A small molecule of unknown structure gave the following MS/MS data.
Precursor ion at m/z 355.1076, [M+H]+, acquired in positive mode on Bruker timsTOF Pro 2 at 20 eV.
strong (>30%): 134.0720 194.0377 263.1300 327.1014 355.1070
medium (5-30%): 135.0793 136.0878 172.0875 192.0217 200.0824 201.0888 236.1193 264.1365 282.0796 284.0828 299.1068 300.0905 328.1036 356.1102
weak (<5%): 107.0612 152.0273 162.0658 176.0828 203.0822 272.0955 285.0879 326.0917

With [M+H]+ as the ion type, we get M = 355.1076 - 1.0073 = 354.1003.
113 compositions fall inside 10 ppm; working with C17H15ClN6O (+2.1 ppm; RDBE 13).
My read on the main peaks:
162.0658 C8H8N3O+, loss of C9H8ClN3
136.0878 C7H10N3+, loss of C10H6ClN3O
134.0720 C7H8N3+, loss of C10H8ClN3O
107.0612 C6H7N2+, loss of C11H9ClN4O
So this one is 1-(3-chlorophenyl)-5-methyl-4-{5H,6H,7H,8H-pyrido[3,4-d]pyrimidine-7-carbonyl}-1H-1,2,3-triazole, C17H15ClN6O, with SMILES Cc1c(C(=O)N2CCc3cncnc3C2)nnn1-c1cccc(Cl)c1.
